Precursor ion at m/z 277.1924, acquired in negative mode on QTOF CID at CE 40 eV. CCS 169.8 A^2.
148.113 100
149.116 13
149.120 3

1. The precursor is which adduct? [M-H]-
2. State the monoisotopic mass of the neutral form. 278.1994
3. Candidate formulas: C16H26N2O2 (+0.9 ppm), C13H27FN2O3 (-3.2 ppm), C14H31O3P (-5.1 ppm), C15H31ClO2 (-5.7 ppm), C9H23FN8O (+6.4 ppm); 8 CHNOPSFCl formulas within 10 ppm
4. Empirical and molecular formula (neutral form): C16H26N2O2
5. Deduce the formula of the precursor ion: C16H25N2O2-
6. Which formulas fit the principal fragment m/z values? 148.113 C10H14N-
7. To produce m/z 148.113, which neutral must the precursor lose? C6H11NO2
8. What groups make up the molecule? amide, alcohol, secondary amine, benzene ring
9. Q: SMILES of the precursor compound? CCC(CO)NCC(=O)Nc1c(C)cccc1C(C)C
10. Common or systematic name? 2-[(1-hydroxybutan-2-yl)amino]-N-[2-methyl-6-(propan-2-yl)phenyl]acetamide
